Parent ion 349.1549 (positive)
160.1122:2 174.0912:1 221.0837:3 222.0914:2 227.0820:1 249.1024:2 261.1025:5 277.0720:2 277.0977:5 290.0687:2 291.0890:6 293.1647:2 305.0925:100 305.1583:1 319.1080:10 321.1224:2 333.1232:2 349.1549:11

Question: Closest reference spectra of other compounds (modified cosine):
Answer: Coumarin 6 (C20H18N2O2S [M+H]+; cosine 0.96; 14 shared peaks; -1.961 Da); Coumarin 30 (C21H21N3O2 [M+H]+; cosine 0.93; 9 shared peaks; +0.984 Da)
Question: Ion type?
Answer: [M+H]+
Question: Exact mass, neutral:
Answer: 348.1474
Question: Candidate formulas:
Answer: C21H20N2O3 (+0.7 ppm), C8H23Cl2FN10 (+2.3 ppm), C17H24F3O2P (+2.9 ppm), C19H25O4P (-4.1 ppm); 33 CHNOPSFCl formulas within 5 ppm
Question: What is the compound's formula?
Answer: C21H20N2O3
Question: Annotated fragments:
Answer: 319.1080 C19H15N2O3+; 305.0925 C18H13N2O3+; 277.0977 C17H13N2O2+; 261.1025 C17H13N2O+
Question: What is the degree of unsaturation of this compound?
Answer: 13
Question: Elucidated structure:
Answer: N(CC)(CC)c1ccc2cc(-c3nc4cc(C)ccc4o3)c(=O)oc2c1
Question: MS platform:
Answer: Orbitrap ID-X
Question: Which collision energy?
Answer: NCE 60
